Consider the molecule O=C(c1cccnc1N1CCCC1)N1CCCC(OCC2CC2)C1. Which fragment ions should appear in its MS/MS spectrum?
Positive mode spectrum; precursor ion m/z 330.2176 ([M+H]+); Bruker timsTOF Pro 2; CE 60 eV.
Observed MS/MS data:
77.038 <5> <C6H5+>
78.034 <12> <C5H4N+>
103.054 <7>
106.029 <9> <C6H4NO+>
117.057 <5> <C8H7N+>
118.053 <6> <C7H6N2+>
121.040 <6> <C6H5N2O+>
128.050 <12> <C9H6N+>
130.066 <48> <C9H8N+>
133.040 <5> <C7H5N2O+>
140.051 <4>
142.053 <7> <C9H6N2+>
147.056 <15> <C8H7N2O+>
147.092 <4> <C9H11N2+>
155.061 <9> <C10H7N2+>
156.069 <60> <C10H8N2+>
157.076 <100> <C10H9N2+>
160.064 <4> <C9H8N2O+>
175.087 <18> <C10H11N2O+>
CCS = 181.3
